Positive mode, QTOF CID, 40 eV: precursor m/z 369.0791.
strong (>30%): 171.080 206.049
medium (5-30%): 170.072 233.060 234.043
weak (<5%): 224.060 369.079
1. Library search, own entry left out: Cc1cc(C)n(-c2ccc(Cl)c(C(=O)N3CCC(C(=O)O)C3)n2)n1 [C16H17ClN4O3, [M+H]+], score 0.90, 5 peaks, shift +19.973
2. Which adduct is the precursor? [M+H]+
3. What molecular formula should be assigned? C15H17ClN4O3S
4. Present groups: amide, sulfone, pyridine, pyrazole, aryl chloride
5. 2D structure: Cc1cc(C)n(-c2ccc(Cl)c(C(=O)NC3CCS(=O)(=O)C3)n2)n1
